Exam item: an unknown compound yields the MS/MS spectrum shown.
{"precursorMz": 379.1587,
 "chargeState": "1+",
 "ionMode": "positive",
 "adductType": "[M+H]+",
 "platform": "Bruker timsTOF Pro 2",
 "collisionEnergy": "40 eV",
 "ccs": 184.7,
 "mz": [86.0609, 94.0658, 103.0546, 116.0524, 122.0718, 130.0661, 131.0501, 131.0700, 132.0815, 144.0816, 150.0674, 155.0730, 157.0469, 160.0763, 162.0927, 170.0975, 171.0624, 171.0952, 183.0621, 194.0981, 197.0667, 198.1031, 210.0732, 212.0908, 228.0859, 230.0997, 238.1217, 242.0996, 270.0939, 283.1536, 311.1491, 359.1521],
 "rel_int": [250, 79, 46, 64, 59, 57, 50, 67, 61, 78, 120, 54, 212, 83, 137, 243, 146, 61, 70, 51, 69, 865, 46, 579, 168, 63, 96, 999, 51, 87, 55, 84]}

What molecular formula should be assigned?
C18H20F2N4O3
Give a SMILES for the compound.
O=C(Cn1cc(C2CC2)nn1)N1CCOC(c2cccc(OC(F)F)c2)C1
